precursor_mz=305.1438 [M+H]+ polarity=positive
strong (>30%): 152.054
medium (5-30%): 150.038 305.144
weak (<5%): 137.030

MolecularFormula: C15H20N4OS
Elucidated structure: Cc1csc(C(NC(=O)Cc2cnn(C)c2C)C2CC2)n1
Instrument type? Bruker timsTOF Pro 2
CE: 20 eV
Collision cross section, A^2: 172.0
